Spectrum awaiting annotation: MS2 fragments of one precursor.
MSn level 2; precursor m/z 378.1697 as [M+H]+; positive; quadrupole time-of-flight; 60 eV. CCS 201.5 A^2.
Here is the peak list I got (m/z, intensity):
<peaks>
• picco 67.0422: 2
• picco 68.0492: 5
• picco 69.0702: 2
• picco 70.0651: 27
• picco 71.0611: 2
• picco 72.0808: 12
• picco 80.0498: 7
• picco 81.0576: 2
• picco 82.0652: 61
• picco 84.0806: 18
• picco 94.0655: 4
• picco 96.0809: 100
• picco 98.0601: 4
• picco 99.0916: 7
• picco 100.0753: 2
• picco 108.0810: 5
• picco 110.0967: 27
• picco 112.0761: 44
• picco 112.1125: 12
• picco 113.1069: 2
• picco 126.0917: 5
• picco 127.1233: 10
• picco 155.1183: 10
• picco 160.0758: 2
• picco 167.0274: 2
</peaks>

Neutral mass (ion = [M+H]+): 378.1697 - 1.0073 = 377.1624 Da.
Accurate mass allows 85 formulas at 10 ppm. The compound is C18H24ClN5O2 (+1.5 ppm, 9 rings plus double bonds).
Identify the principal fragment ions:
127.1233 C7H15N2+, loss of C11H10ClN3O2
112.1125 C7H14N+, loss of C11H11ClN4O2
112.0761 C6H10NO+, loss of C12H15ClN4O
110.0967 C7H12N+, loss of C11H13ClN4O2
96.0809 C6H10N+, loss of C12H15ClN4O2
84.0806 C5H10N+, loss of C13H15ClN4O2; tetrahydropyridinium (piperidine type)
82.0652 C5H8N+, loss of C13H17ClN4O2
72.0808 C4H10N+, loss of C14H15ClN4O2
70.0651 C4H8N+, loss of C14H17ClN4O2
Substructure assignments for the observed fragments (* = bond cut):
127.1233 *NC1CCN(CC)CC1
112.1125 *C1CCN(CC)CC1
110.0967 *C1CCN(CC)CC1
96.0809 *CN1CCC(*)CC1
Spectrum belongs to 2-[4-(4-chloro-3-methoxyphenyl)-1H-1,2,3-triazol-1-yl]-N-(1-ethylpiperidin-4-yl)acetamide (C18H24ClN5O2); structure given as CCN1CCC(NC(=O)Cn2cc(-c3ccc(Cl)c(OC)c3)nn2)CC1.
